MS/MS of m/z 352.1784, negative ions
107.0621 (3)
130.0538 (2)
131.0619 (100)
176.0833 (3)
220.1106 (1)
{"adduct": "[M-H]-", "formula": "C19H23N5O2", "fragments": "176.0833 C9H10N3O-; 131.0619 C8H7N2-", "groups": "amide; benzene ring; imidazole; pyrazole", "smiles": "Cc1nc2ccccc2n1CCNC(=O)c1n[nH]c2c1CC(C)OC2C", "instrument": "Bruker timsTOF Pro 2", "collision_energy": "40 eV", "ccs": "195.8"}
